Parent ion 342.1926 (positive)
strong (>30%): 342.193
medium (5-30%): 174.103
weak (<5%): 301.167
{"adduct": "[M+H]+", "formula": "C18H23N5O2", "fragments": "174.103 C10H12N3+", "name": "N-(1-{5H,6H,7H-cyclopenta[c]pyridazin-3-yl}azetidin-3-yl)-2-(3,5-dimethyl-1,2-oxazol-4-yl)-N-methylacetamide", "smiles": "Cc1noc(C)c1CC(=O)N(C)C1CN(c2cc3c(nn2)CCC3)C1", "instrument": "Orbitrap ID-X", "collision_energy": "NCE 20%"}
